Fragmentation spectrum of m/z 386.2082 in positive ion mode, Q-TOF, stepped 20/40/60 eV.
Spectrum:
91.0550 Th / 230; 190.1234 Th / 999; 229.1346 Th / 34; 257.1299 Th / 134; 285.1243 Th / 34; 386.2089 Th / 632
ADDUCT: [M+H]+
PRECURSOR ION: C21H28N3O4+
FRAGMENTS: 285.1243 C16H17N2O3+; 257.1299 C15H17N2O2+; 229.1346 C14H17N2O+; 190.1234 C12H16NO+; 91.0550 C7H7+
DIAGNOSTIC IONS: 91.0550 = benzyl/tropylium
FORMULA: C21H27N3O4
SMILES: O=C(C(c1ccccc1)N1CCC(O)CC1)N1CCC(c2cc(O)no2)CC1
